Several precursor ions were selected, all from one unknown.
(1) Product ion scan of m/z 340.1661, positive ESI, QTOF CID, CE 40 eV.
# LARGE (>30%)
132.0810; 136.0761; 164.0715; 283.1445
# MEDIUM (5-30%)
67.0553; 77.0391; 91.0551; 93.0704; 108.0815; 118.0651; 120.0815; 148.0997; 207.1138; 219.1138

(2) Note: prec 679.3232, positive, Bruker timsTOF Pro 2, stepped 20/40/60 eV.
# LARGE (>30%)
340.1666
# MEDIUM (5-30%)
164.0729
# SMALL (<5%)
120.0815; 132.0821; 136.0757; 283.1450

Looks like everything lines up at 339.1588 from 340.1661 as [M+H]+, 339.1580 from 679.3232 as [2M+H]+ neutral.
formula: C19H21N3O3
fragments: from the [M+H]+ precursor, 283.1445 C17H19N2O2+, 164.0715 C9H10NO2+, 136.0761 C8H10NO+, 132.0810 C9H10N+, 120.0815 C8H10N+
smiles: CC(C)c1cc(C(=O)N2CCN(c3ccccc3)C(=O)C2)cc(O)n1
